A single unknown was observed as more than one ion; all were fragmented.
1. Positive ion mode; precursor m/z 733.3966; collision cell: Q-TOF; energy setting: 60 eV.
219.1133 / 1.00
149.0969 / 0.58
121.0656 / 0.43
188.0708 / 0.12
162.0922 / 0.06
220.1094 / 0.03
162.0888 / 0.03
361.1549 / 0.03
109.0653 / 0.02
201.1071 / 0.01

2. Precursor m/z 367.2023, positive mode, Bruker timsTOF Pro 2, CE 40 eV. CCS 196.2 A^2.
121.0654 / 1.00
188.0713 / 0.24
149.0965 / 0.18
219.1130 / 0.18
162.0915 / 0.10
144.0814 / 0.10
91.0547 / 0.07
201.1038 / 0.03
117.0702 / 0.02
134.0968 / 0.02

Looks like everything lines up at 366.1947 from 733.3966 as [2M+H]+; 366.1950 from 367.2023 as [M+H]+ neutral.
formula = C22H26N2O3
fragments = from the [M+H]+ precursor, 219.1130 C12H15N2O2+, 188.0713 C11H10NO2+, 162.0915 C10H12NO+, 149.0965 C10H13O+, 121.0654 C8H9O+
smiles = CCC(c1cccc(OC)c1)N(C)C(=O)c1ccc2c(c1)CCCC(=O)N2
name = N-[1-(3-methoxyphenyl)propyl]-N-methyl-2-oxo-2,3,4,5-tetrahydro-1H-1-benzazepine-7-carboxamide
